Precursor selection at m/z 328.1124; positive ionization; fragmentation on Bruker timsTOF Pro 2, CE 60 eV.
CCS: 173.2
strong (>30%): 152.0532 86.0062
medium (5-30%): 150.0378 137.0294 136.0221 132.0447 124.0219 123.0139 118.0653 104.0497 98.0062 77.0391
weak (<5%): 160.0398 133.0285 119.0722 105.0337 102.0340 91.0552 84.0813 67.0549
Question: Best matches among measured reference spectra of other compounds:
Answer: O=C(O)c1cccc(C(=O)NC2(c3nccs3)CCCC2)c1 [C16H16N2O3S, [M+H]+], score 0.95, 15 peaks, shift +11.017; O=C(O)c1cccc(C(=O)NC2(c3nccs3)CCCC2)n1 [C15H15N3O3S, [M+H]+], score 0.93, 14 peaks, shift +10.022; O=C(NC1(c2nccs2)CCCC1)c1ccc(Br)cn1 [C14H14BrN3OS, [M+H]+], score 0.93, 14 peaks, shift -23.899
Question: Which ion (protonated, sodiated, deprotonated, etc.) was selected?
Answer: [M+H]+
Question: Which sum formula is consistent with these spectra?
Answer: C17H17N3O2S
Question: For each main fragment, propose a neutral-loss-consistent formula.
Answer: 152.0532 C8H10NS+; 124.0219 C6H6NS+; 86.0062 C3H4NS+
Question: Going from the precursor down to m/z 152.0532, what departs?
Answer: C9H8N2O2
Question: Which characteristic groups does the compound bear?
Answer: amide, benzene ring, thiazole
Question: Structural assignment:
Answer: O=C(Cc1noc2ccccc12)NC1(c2nccs2)CCCC1
Question: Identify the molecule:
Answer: 2-(1,2-benzoxazol-3-yl)-N-[1-(1,3-thiazol-2-yl)cyclopentyl]acetamide
